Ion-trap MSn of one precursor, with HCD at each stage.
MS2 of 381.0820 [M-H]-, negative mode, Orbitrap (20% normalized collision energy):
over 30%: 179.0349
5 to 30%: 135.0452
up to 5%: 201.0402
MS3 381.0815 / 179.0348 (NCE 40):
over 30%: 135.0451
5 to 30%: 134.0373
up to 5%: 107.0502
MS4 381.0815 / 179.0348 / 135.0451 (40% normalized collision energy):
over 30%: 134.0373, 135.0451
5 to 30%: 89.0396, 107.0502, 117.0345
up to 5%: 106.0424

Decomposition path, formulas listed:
C17H17O10-, minus C8H10O6 gives C9H7O4-, minus CO2 gives C8H7O2-
1. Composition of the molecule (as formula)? C17H18O10
2. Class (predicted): Hydroxycinnamic acids and derivatives
3. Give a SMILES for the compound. O=C(C=Cc1ccc(O)c(O)c1)OC1C(O)C=C(C(=O)O)OC1C(O)CO
